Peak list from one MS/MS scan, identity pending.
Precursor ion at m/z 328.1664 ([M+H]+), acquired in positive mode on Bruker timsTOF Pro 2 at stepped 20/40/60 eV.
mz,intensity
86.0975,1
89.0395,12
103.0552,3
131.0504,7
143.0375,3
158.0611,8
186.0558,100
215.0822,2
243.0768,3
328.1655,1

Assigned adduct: [M+H]+. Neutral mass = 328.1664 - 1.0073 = 327.1591 Da.
36 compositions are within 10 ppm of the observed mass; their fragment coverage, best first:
C18H21N3O3 +2.5 ppm, 100%
C11H21N9OS +0.4 ppm, 98%
C13H19F2N7O -8.5 ppm, 96%
Assigned: C18H21N3O3; ppm error +2.5; rings + double bonds 10.
The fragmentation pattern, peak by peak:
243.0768 C13H11N2O3+, loss of C5H11N
186.0558 C11H8NO2+, loss of C7H14N2O
158.0611 C10H8NO+, loss of C8H14N2O2
143.0375 C9H5NO+, loss of C9H17N2O2
This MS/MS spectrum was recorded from Cn1cc(C(=O)NCC(=O)NC2CCCC2)c2ccccc2c1=O, which has the formula C18H21N3O3.
